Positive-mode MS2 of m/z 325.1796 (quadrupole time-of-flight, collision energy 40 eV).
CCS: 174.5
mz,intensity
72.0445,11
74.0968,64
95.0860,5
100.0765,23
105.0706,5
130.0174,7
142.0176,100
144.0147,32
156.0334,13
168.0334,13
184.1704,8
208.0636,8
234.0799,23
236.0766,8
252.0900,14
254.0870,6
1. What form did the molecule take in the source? [M+H]+
2. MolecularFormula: C16H25ClN4O
3. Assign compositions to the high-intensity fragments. 252.0900 C12H15ClN3O+, 234.0799 C12H13ClN3+, 142.0176 C5H5ClN3+, 100.0765 C5H10NO+, 74.0968 C4H12N+
4. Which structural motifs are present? amide; piperidine; pyrimidine; aryl chloride
5. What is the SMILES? CCN(CC)C(=O)CCC1CCN(c2ncc(Cl)cn2)CC1
